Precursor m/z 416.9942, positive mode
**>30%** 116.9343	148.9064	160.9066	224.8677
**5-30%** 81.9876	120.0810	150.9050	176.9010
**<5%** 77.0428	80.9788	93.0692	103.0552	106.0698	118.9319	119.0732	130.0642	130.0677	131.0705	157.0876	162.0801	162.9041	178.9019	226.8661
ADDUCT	[M+H]+
FORMULA	C15H17BrN2O3S2
FRAGMENTS	224.8677 C4H2BrO2S2+; 160.9066 C4H2BrS+; 130.0642 C9H8N+; 120.0810 C8H10N+; 81.9876 C4H2S+
RDBE	8
GROUPS	amide; sulfonamide; benzene ring; thiophene; aryl bromide
SMILES	CCc1ccccc1NC(=O)CN(C)S(=O)(=O)c1ccc(Br)s1
NAME	N-(2-ethylphenyl)-2-(N-methyl-5-bromothiophene-2-sulfonamido)acetamide
INSTRUMENT	Bruker timsTOF Pro 2
COLLISION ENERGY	60 eV
CCS	185.3
